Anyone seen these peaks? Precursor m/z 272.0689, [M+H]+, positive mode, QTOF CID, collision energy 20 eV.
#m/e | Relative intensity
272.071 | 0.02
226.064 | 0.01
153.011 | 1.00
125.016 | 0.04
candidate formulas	C12H14ClNO4 (+1.8 ppm), C7H15Cl2N5O2 (+5.0 ppm), C8H12F3N3O2S (+5.1 ppm); 33 CHNOPSFCl formulas within 10 ppm
formula	C12H14ClNO4
fragments	153.011 C8H6ClO+, 125.016 C7H6Cl+
smiles	Cc1c(Cl)cccc1C(=O)NCC(C)(O)C(=O)O
name	3-[(3-chloro-2-methylphenyl)formamido]-2-hydroxy-2-methylpropanoic acid
